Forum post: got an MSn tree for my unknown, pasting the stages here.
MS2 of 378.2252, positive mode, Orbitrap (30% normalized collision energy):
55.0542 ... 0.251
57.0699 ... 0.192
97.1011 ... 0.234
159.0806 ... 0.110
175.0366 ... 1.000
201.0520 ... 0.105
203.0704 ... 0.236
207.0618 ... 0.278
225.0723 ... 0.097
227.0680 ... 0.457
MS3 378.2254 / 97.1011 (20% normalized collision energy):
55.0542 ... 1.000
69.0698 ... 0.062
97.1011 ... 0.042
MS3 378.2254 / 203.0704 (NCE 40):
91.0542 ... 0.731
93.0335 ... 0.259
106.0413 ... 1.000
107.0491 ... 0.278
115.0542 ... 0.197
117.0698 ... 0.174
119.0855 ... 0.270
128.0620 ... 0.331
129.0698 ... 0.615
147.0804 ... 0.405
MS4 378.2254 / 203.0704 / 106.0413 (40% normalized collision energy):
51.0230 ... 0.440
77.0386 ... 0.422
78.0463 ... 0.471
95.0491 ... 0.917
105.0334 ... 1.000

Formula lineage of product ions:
C19H31F3NO3+, minus C12H18F3NO3 gives C7H13+
C19H31F3NO3+, minus C7H20F3N gives C12H11O3+
{"adduct": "[M+H]+", "formula": "C19H30F3NO3", "name": "Amiselimod", "smiles": "CCCCCCCOc1ccc(CCC(N)(CO)CO)cc1C(F)(F)F"}
